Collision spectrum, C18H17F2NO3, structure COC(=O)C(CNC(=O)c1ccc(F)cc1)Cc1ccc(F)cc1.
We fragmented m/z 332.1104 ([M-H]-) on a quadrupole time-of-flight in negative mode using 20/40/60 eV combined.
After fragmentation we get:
95.0309/27.6, 121.0461/100.0 C8H6F-, 138.0364/85.8 C7H5FNO-, 149.0411/96.1 C9H6FO-, 179.0514/6.0 C10H8FO2-, 181.0671/52.0 C10H10FO2-,
300.0840/2.5 C17H12F2NO2-
Ion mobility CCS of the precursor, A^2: 179.4
